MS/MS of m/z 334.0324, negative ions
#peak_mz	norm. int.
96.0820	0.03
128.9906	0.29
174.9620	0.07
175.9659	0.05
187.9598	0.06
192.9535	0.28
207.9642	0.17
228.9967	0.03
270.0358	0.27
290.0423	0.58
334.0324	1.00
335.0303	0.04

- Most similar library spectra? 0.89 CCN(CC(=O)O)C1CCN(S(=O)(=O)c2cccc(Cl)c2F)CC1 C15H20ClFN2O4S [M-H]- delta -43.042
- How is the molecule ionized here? [M-H]-
- Neutral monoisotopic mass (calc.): 335.0394
- Formula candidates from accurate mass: C13H15ClFNO4S (+0.7 ppm), C14H16ClF2NS2 (+4.8 ppm), C13H18ClNO3S2 (-5.9 ppm), C12H10N5O5P (-6.8 ppm); 96 CHNOPSFCl formulas within 10 ppm
- Which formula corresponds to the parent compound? C13H15ClFNO4S
- Label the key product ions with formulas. 290.0423 C12H14ClFNO2S-; 192.9535 C6H3ClFO2S-; 128.9906 C6H3ClF-
- Structure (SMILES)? c1(S(=O)(=O)N2CCC(C(=O)O)CC2C)cccc(Cl)c1F
- Instrument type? Bruker timsTOF Pro 2
- CE: 20/40/60 eV combined
- Collision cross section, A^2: 178.2
